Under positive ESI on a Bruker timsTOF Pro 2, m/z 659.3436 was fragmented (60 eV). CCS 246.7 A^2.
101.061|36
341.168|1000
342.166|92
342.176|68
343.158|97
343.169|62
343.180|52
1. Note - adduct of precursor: [2M+Na]+
2. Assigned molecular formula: C18H26N2OS
